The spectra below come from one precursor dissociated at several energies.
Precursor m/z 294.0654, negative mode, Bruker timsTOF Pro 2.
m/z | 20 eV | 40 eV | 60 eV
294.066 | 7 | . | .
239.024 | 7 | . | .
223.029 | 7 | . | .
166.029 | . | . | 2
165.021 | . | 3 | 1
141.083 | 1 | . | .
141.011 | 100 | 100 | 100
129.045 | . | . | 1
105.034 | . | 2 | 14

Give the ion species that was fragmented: [M-H]-. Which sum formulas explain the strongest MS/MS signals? 141.011 C7H6ClO-, 105.034 C7H5O-. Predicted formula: C13H14ClN3O3. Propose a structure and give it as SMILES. CCc1nonc1NC(=O)COc1ccc(Cl)c(C)c1. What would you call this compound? 2-(4-chloro-3-methylphenoxy)-N-(4-ethyl-1,2,5-oxadiazol-3-yl)acetamide.
